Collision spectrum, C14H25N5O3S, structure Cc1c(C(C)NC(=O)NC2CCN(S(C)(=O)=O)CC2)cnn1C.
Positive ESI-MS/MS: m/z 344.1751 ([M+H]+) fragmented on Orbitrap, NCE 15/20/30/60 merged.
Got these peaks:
30-100%: 97.076 [C5H9N2+] 123.091 [C7H11N2+] | 5-30%: 44.049 [C2H6N+] 248.107 [C9H18N3O3S+] | 0-5%: 56.049 [C3H6N+] 70.028 [C3H4NO+] 82.065 [C5H8N+] 344.175 [C14H26N5O3S+]
